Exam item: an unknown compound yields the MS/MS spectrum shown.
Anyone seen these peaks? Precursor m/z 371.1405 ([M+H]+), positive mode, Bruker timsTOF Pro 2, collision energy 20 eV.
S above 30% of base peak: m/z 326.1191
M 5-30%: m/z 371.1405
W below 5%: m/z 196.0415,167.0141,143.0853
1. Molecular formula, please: C20H19FN2O4
2. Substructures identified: carboxylic acid, amide, benzene ring, piperidine, aryl fluoride
3. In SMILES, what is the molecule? NC(=O)C1(c2ccccc2)CCN(C(=O)c2ccc(C(=O)O)cc2F)CC1
